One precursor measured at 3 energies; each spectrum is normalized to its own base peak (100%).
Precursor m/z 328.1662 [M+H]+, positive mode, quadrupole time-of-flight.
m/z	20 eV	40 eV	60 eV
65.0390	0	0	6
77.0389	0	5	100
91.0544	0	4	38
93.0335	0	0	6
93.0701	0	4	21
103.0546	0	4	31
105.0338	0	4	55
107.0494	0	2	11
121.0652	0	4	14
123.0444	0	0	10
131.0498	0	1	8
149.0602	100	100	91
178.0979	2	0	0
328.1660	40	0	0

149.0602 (C9H9O2+) is most intense at low collision energy but is overtaken by 77.0389 (C6H5+) at high collision energy.
formula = C18H21N3O3
smiles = CCOc1ncnc2c1CN(Cc1cccc3c1OCCO3)CC2
